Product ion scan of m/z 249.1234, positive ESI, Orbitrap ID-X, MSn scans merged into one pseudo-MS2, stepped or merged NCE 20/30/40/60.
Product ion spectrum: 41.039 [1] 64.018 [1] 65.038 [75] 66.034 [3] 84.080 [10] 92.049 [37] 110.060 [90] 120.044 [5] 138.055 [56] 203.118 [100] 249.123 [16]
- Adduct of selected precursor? [M+H]+
- Formula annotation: C13H16N2O3
- Name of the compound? 1-(6-methylpyridine-2-carbonyl)piperidine-2-carboxylic acid
- Give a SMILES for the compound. Cc1cccc(C(=O)N2CCCCC2C(=O)O)n1
